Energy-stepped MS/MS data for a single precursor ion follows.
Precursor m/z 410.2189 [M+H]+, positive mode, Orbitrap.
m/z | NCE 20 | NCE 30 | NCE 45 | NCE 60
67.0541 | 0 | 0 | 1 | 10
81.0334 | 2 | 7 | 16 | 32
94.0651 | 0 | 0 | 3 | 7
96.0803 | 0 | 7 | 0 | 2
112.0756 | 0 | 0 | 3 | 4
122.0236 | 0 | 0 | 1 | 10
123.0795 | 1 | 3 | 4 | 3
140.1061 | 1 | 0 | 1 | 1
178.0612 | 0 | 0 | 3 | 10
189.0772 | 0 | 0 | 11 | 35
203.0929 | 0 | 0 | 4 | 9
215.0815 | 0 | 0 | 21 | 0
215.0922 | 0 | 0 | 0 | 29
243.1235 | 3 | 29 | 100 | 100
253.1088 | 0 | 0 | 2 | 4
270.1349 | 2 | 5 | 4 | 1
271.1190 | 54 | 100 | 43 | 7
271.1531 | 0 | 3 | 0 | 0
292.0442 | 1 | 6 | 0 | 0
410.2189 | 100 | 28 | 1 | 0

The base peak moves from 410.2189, C22H28N5O3+, at the lowest energy to 243.1235, C13H15N4O+, at the highest.
fragments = 243.1235 C13H15N4O+; 215.0922 C11H11N4O+; 189.0772 C9H9N4O+; 81.0334 C5H5O+; 67.0541 C5H7+
formula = C22H27N5O3
smiles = C1(C(=O)NC(C)CCc2ccco2)CCCN(c2ccc(-c3nc(C)no3)cn2)C1
